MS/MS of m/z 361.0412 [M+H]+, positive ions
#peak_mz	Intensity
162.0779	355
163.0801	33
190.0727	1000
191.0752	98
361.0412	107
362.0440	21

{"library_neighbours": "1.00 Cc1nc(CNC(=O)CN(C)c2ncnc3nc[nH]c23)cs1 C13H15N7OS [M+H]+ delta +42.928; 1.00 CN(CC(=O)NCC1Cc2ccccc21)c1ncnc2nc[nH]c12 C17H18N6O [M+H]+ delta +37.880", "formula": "C14H13BrN6O", "smiles": "Cn1ncc2c(NCC(=O)Nc3ccccc3Br)ncnc21", "instrument": "Bruker timsTOF Pro 2", "collision_energy": "20 eV", "ccs": "177.3"}
